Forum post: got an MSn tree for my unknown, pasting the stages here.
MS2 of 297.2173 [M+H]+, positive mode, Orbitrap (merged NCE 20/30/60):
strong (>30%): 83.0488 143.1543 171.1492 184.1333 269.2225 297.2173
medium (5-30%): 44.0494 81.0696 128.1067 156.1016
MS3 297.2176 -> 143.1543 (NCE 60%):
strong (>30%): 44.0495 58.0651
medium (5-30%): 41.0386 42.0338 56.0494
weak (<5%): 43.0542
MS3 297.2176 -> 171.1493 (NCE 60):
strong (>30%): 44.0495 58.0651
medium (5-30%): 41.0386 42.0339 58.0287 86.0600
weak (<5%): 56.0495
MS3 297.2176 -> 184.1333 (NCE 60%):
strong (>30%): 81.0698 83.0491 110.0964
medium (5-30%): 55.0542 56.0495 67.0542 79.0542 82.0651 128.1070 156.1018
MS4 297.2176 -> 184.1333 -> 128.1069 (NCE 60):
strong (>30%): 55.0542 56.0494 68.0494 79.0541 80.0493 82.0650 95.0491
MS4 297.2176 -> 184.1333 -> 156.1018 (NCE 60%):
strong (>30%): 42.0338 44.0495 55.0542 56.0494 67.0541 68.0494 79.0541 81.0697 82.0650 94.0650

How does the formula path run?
C16H29N2O3+ -(C8H10O3)-> C8H19N2+
C16H29N2O3+ -(C7H10O2)-> C9H19N2O+
C16H29N2O3+ -(C6H11NO)-> C10H18NO2+ -(C3H4O)-> C7H14NO+
C16H29N2O3+ -(C6H11NO)-> C10H18NO2+ -(C2H4)-> C8H14NO2+
formula	C16H28N2O3
smiles	CC(C)CC1C(=O)NCCCN1C(=O)CCC1CCOC1
